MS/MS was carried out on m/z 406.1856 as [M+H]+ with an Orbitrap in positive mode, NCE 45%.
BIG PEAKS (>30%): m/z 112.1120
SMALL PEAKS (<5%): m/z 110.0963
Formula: C20H22F3N5O
Precursor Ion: C20H23F3N5O+
Fragments: 112.1120 C7H14N+, 110.0963 C7H12N+
Class: Imidazoles
Smiles: n1cc(-c2cccc(OC(F)(F)F)c2)n2nc(NCC3CCN(C)CC3)ccc12
